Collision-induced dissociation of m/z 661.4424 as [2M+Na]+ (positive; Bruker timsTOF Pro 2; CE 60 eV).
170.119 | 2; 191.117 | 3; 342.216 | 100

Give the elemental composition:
C18H29N3O2
What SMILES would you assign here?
O=C(NCC1CC2CCC1C2)N1CCCC(N2CCCC2=O)C1
Structure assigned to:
N-({bicyclo[2.2.1]heptan-2-yl}methyl)-3-(2-oxopyrrolidin-1-yl)piperidine-1-carboxamide
